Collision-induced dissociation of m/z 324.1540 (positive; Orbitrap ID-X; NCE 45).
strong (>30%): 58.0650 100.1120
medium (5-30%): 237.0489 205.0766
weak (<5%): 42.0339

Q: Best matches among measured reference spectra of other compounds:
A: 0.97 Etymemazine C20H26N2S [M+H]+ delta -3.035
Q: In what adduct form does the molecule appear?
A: [M+H]+
Q: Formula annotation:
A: C19H21N3S
Q: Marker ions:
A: 58.0650 = dimethyliminium
Q: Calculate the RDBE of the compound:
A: 11
Q: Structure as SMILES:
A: CC(CN(C)C)CN1c2ccccc2Sc2ccc(C#N)cc21
Q: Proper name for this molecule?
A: Cyamemazine
